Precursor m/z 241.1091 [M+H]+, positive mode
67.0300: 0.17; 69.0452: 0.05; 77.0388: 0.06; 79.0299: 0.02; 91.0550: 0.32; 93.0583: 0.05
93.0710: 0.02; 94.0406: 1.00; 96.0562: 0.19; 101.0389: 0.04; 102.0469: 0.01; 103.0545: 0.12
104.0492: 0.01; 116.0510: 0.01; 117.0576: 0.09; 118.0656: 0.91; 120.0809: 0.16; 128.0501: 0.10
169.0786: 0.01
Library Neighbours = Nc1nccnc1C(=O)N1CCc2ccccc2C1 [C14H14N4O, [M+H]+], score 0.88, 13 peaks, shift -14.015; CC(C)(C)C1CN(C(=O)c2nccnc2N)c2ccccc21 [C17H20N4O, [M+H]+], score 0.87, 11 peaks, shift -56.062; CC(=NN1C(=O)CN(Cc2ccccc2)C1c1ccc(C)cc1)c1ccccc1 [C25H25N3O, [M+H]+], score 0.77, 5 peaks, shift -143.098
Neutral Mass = 240.1011
Candidate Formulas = C10H13FN4O2 (-1.8 ppm), C13H12N4O (+3.0 ppm), C13H20S2 (+4.9 ppm); 15 CHNOPSFCl formulas within 10 ppm
Formula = C13H12N4O
Groups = amide; benzene ring
Smiles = Nc1nccnc1C(=O)N1CCc2ccccc21
Name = 3-(2,3-dihydro-1H-indole-1-carbonyl)pyrazin-2-amine
Instrument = Bruker timsTOF Pro 2
Collision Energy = 60 eV
Ccs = 156.7
